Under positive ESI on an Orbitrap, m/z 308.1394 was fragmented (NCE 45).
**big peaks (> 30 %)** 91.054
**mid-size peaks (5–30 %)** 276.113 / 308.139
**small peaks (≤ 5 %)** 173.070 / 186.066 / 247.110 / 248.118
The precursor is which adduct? [M+H]+. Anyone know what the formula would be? C18H17N3O2. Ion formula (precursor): C18H18N3O2+. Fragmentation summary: 276.113 C17H14N3O+. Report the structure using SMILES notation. COC(=O)c1cnc2nc(C)ccc2c1NCc1ccccc1.
